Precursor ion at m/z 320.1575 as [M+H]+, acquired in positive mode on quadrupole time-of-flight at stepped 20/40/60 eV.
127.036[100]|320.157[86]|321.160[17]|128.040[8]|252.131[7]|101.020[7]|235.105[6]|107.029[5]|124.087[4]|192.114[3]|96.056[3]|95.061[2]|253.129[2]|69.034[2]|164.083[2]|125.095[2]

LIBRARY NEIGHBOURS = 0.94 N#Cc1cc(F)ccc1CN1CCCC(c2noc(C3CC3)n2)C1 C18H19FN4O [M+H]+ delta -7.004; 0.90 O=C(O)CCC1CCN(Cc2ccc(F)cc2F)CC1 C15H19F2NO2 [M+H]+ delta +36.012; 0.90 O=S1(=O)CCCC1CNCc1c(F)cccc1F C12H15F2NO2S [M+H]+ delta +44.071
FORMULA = C17H19F2N3O
PRECURSOR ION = C17H20F2N3O+
FRAGMENTS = 252.131 C13H16F2N3+; 127.036 C7H5F2+; 124.087 C6H10N3+; 107.029 C7H4F+
GROUPS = tertiary amine, benzene ring, piperidine, aryl fluoride
SMILES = Fc1cccc(CN2CCCC(c3noc(C4CC4)n3)C2)c1F
